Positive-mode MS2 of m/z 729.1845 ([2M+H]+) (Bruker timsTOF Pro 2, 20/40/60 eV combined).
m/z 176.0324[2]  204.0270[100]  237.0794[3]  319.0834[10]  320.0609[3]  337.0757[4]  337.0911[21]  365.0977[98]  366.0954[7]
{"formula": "C15H11F3N6O2", "precursor_ion": "C30H23F6N12O4+", "rdbe": "12", "smiles": "O=C(Nc1cccc(-n2cnnn2)c1)c1cccnc1OCC(F)(F)F"}
